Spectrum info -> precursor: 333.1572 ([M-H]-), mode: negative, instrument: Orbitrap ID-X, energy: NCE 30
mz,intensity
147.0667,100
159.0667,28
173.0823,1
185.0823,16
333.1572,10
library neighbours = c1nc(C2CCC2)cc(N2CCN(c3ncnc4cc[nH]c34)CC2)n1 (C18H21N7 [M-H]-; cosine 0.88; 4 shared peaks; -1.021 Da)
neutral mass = 334.1654
candidate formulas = C9H19F5N8 (-2.4 ppm), C17H18N8 (-2.9 ppm), C19H21F3N2 (-3.6 ppm); 18 CHNOPSFCl formulas within 5 ppm
formula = C17H18N8
precursor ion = C17H17N8-
smiles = Cc1cc(N2CCN(c3ncnc4cc[nH]c34)CC2)n2nccc2n1
name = 1-{5-methylpyrazolo[1,5-a]pyrimidin-7-yl}-4-{5H-pyrrolo[3,2-d]pyrimidin-4-yl}piperazine
